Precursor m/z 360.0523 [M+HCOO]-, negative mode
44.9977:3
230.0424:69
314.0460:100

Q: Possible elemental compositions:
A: C14H12F3NO2S (0.0 ppm), C9H18NO7PS (-0.2 ppm), C7H15ClF4N3O2P (+4.6 ppm); 32 CHNOPSFCl formulas within 5 ppm
Q: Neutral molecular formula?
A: C14H12F3NO2S
Q: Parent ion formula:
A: C15H13F3NO4S-
Q: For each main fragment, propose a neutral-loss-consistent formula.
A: 314.0460 C14H11F3NO2S-
Q: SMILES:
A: O=C(NCC(O)c1cccs1)c1cccc(C(F)(F)F)c1
Q: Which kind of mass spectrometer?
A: Orbitrap ID-X
Q: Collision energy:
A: 20% (normalized)
